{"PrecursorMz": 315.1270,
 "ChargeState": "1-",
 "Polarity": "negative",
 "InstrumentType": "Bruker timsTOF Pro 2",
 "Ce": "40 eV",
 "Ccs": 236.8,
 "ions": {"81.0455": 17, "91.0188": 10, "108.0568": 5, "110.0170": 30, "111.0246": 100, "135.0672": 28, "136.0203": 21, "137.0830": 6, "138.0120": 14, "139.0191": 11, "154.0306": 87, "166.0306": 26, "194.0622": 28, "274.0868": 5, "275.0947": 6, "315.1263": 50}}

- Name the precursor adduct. [M-H]-
- Neutral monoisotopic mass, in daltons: 316.1336
- State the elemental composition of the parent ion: C16H16FN4O2-
- Assign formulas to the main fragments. 275.0947 C13H12FN4O2-, 166.0306 C8H5FNO2-, 154.0306 C7H5FNO2-, 137.0830 C6H9N4-, 136.0203 C7H3FNO-, 135.0672 C6H7N4-, 111.0246 C6H4FO-, 91.0188 C6H3O-
- Formula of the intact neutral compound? C16H17FN4O2
- rdbe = 10
- Assigned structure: C(=O)(NCc1nnc(C2CC2)n1C1CC1)c1ccc(F)cc1O
